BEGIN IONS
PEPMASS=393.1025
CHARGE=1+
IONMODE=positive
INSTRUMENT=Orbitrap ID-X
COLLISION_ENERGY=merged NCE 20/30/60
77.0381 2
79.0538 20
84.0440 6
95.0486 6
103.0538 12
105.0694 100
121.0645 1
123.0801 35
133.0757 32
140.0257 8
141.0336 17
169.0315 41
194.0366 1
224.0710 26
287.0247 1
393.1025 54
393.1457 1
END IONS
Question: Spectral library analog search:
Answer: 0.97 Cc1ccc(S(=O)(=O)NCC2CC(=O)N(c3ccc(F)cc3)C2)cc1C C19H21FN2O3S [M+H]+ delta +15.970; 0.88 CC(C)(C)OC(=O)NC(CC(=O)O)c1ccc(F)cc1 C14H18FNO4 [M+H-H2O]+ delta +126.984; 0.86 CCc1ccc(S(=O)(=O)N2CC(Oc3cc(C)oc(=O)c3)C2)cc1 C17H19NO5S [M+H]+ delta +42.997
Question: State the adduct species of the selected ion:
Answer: [M+H]+
Question: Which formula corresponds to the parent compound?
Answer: C19H21ClN2O3S
Question: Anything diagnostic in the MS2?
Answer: 77.0381 = phenyl
Question: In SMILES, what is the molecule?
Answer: Cc1ccc(S(=O)(=O)NCC2CC(=O)N(c3ccc(Cl)cc3)C2)c(C)c1
